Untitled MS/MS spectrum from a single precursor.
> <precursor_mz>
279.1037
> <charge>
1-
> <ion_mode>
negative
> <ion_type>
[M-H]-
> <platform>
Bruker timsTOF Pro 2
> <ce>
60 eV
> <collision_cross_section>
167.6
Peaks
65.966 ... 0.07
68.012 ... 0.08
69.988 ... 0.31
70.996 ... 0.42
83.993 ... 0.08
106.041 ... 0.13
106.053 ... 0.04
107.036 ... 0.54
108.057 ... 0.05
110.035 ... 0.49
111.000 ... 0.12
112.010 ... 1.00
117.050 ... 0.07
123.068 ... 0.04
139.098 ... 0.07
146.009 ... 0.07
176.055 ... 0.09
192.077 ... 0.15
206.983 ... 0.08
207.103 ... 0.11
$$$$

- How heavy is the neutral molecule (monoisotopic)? 280.1106
- Fragment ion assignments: 112.010 C4H4N2S-, 111.000 C4H3N2S-, 106.041 C5H4N3-
- What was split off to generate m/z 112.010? C7H11N4O
- Which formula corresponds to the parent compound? C11H16N6OS
- In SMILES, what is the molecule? c1sc(NC(=O)N(C)Cc2nnc(C)n2C)nc1C
